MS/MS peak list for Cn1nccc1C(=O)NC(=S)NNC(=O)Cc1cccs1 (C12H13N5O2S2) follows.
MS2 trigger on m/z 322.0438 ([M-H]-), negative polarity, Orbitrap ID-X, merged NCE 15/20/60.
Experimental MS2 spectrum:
57.975 : 22 = CNS-
81.045 : 6 = C4H5N2-
122.990 : 2 = C6H3OS-
139.062 : 2
149.046 : 100
164.057 : 4
165.012 : 7
181.018 : 4 = C6H5N4OS-
196.984 : 51 = C7H5N2OS2-
198.044 : 8 = C6H8N5OS-
263.060 : 6
288.055 : 48
322.043 : 20 = C12H12N5O2S2-
